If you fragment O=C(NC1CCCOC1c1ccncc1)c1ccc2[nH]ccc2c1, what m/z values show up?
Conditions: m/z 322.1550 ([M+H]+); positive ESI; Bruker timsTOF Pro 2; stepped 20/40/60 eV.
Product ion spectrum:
```text
[162.0921:100] "C10H12NO+"
[134.0605:72] "C8H8NO+"
[106.0657:9] "C7H8N+"
[161.0716:2] "C9H9N2O+"
[118.0657:2] "C8H8N+"
```
